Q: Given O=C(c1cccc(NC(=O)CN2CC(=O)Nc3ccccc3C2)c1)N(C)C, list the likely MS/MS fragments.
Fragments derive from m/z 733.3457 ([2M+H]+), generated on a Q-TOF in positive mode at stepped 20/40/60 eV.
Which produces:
| mz | Abundance % |
| ---: | ---: |
| 106.0660 | 34.2 |
| 147.0925 | 9.9 |
| 175.0878 | 8.8 |
| 234.1241 | 2.3 |
| 322.1183 | 5.0 |
| 367.1775 | 100.0 |
CCS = 263.4
